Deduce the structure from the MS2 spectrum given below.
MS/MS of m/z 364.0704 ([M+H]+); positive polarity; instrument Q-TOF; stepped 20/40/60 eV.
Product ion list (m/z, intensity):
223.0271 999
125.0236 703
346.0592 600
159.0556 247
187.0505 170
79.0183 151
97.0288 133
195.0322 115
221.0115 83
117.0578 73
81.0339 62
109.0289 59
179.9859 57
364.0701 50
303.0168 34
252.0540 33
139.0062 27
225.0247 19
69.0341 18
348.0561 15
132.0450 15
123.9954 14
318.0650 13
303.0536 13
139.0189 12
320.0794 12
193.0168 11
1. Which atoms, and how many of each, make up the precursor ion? C16H15ClN3O5+
2. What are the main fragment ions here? 346.0592 C16H13ClN3O4+; 223.0271 C10H8ClN2O2+; 195.0322 C9H8ClN2O+; 187.0505 C10H7N2O2+; 159.0556 C9H7N2O+; 125.0236 C6H5O3+; 97.0288 C5H5O2+; 79.0183 C5H3O+
3. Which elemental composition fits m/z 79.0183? C5H3O+
4. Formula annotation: C16H14ClN3O5
5. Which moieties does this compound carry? carboxylic acid, amide, urea, benzene ring, furan, aryl chloride
6. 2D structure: Clc1ccc(C(=O)NCc2ccc(C(=O)O)o2)cc1N1CCNC1=O
